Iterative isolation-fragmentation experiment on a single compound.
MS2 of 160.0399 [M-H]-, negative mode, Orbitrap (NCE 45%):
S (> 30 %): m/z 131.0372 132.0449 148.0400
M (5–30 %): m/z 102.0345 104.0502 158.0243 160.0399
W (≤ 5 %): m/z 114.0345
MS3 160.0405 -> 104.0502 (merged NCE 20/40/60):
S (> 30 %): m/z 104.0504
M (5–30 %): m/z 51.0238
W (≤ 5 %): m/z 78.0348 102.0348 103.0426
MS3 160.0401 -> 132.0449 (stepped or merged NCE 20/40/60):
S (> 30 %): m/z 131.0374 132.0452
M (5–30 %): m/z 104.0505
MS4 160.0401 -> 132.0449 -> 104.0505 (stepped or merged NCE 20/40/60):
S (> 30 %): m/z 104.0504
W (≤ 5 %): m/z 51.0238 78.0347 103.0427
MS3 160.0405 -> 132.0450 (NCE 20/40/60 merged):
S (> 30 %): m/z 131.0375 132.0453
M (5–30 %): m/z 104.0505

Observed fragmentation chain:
C9H6NO2- -(C2O2)-> C7H6N-
C9H6NO2- -(CO)-> C8H6NO- -(CO)-> C7H6N-
{"formula": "C9H7NO2", "class": "Indoles and derivatives / Hydroxyindoles", "np_class": "Alkaloids / Tryptophan alkaloids / Simple indole alkaloids", "smiles": "c1[nH]c2cccc(O)c2c1C=O", "name": "4-hydroxy-1H-indole-3-carbaldehyde"}
